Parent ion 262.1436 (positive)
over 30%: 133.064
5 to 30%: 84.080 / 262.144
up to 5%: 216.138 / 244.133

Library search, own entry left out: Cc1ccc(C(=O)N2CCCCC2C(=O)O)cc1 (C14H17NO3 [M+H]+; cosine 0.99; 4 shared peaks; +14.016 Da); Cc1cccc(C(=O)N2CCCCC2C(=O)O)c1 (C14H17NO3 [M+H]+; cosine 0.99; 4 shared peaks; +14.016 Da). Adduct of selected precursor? [M+H]+. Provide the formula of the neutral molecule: C15H19NO3. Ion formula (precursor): C15H20NO3+. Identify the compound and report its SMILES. Cc1cc(C)cc(C(=O)N2CCCCC2C(=O)O)c1. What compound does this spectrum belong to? 1-(3,5-DIMETHYLBENZOYL)PIPERIDINE-2-CARBOXYLIC ACID. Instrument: Orbitrap ID-X. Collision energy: 15% (normalized).
